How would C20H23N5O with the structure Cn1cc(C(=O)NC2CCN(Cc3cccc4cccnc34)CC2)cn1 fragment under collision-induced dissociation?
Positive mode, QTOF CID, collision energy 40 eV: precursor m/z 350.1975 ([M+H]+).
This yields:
109.0400 ... 0.052 "C5H5N2O+"
142.0658 ... 1.000 "C10H8N+"
167.0733 ... 0.028 "C12H9N+"
182.0972 ... 0.051 "C13H12N+"
